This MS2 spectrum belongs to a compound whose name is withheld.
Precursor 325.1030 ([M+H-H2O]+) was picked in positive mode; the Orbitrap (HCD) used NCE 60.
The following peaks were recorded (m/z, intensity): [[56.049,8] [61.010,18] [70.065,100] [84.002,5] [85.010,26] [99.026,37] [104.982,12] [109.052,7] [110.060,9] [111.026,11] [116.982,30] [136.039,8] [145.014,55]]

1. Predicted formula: C15H22N2O3S2
2. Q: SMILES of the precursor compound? CCOc1ccccc1NC(=O)NCC1(O)CSCCSC1
